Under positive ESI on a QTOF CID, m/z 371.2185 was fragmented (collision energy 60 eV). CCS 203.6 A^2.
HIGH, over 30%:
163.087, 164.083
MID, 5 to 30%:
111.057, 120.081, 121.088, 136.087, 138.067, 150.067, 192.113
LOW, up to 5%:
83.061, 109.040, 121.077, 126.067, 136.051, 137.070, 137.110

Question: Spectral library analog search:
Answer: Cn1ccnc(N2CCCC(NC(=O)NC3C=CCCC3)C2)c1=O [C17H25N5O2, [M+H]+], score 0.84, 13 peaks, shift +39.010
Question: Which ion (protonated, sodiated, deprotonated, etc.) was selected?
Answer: [M+H]+
Question: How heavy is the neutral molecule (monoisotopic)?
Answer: 370.2117
Question: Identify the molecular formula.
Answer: C19H26N6O2
Question: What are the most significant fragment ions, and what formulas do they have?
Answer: 192.113 C10H14N3O+, 164.083 C8H10N3O+, 163.087 C9H11N2O+, 138.067 C6H8N3O+, 121.088 C8H11N+
Question: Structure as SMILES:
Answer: Cc1cc(CNC(=O)NC2CCCN(c3nccn(C)c3=O)C2)cc(C)n1
